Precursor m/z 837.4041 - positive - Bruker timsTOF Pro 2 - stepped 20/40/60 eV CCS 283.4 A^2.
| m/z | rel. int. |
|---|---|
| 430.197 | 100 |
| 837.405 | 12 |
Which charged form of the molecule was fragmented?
[2M+Na]+
Formula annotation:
C21H25N7O2
Which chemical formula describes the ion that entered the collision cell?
C42H50N14NaO4+
